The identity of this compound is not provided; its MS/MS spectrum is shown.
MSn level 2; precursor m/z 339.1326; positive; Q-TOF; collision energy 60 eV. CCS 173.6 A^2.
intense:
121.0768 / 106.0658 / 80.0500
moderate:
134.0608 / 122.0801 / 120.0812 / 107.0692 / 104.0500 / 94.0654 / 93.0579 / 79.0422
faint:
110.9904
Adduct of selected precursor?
[M+H]+
Assigned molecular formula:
C17H17F3N2O2
Which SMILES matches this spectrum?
C(C)(Oc1ccccc1C(F)(F)F)C(=O)N(C)Cc1ccncc1
